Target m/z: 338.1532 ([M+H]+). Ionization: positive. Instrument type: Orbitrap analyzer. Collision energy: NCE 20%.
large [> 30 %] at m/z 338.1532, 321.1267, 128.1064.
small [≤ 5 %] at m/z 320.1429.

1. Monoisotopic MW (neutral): 337.1460
2. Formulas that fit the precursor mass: C16H23N3O3S (-0.3 ppm), C17H16FN7 (+2.4 ppm), C10H24N7O2PS (+2.8 ppm), C13H21F2N3O5 (+3.0 ppm); 23 CHNOPSFCl formulas within 5 ppm
3. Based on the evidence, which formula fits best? C16H23N3O3S
4. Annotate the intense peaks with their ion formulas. 321.1267 C16H21N2O3S+, 128.1064 C7H14NO+
5. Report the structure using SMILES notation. C(N)(=O)c1c(NC(=O)CN2CC(C)OC(C)C2)sc2c1CCC2
